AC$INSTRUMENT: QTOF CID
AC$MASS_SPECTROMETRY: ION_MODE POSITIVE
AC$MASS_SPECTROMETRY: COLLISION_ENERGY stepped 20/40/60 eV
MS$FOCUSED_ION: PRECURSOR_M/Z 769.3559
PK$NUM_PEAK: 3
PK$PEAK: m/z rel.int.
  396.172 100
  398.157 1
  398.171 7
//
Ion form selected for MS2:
[2M+Na]+
Mass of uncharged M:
373.1824
Formula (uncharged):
C20H27N3O2S
Precursor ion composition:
C40H54N6NaO4S2+
